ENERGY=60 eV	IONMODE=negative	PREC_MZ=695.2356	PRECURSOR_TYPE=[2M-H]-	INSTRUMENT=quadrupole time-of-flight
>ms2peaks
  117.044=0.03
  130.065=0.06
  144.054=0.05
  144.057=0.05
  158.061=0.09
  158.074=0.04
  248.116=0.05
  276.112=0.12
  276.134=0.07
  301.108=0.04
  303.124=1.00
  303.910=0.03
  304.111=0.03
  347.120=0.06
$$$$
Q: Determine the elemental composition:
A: C19H16N4O3
Q: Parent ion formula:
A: C38H31N8O6-
Q: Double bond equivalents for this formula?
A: 14
Q: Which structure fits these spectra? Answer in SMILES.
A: O=C(O)C1Cc2ccccc2CN1C(=O)c1cccc(-n2cncn2)c1
